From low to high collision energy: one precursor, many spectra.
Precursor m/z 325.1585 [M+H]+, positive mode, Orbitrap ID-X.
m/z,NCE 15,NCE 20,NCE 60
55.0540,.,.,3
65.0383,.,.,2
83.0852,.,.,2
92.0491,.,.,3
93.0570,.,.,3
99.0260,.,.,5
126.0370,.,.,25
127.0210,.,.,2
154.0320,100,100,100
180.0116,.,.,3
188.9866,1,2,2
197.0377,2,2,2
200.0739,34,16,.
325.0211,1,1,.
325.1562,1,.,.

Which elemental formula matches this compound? C16H24N2O3S. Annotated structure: CCOC(=O)c1c(NC(=O)NC2CCCCC2)sc(C)c1C. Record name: ethyl 2-{[(cyclohexylamino)carbonyl]amino}-4,5-dimethyl-3-thiophenecarboxylate.
